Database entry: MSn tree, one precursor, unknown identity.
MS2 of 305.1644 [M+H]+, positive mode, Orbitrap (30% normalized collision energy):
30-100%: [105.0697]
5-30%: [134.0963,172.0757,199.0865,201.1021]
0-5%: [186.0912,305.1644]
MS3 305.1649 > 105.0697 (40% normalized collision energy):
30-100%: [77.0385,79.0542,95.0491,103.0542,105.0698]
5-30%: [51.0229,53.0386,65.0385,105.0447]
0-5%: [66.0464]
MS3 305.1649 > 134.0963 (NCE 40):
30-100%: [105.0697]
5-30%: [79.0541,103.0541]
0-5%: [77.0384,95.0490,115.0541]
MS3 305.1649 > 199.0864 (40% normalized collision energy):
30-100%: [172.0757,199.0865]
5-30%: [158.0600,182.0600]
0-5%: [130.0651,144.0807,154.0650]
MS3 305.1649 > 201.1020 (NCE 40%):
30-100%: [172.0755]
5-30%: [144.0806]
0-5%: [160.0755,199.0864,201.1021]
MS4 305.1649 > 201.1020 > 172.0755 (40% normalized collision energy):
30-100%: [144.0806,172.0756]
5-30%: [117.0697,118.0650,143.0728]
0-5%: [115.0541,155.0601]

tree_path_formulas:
C20H21N2O+ -(C12H12N2O)-> C8H9+
C20H21N2O+ -(C11H9NO)-> C9H12N+
C20H21N2O+ -(C8H10)-> C12H11N2O+
C20H21N2O+ -(C8H8)-> C12H13N2O+ -(CH3N)-> C11H10NO+
Formula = C20H20N2O
Smiles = Cc1ccc(CN2CCc3[nH]c4ccccc4c(=O)c3C2)cc1
